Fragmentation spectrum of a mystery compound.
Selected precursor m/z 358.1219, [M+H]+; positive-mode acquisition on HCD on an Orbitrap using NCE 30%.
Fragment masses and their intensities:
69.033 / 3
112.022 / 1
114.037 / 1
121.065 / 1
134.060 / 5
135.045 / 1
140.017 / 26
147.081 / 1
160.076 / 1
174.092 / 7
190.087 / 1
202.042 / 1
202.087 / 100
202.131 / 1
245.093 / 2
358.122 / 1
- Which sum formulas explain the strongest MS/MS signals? 202.087 C12H12NO2+; 174.092 C11H12NO+; 140.017 C6H6NOS+; 134.060 C8H8NO+
- Which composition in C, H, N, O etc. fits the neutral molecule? C18H19N3O3S
- Rings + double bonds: 11
- Give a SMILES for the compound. COc1ccc(-c2nc(CCNC(=O)c3sc(C)nc3C)co2)cc1
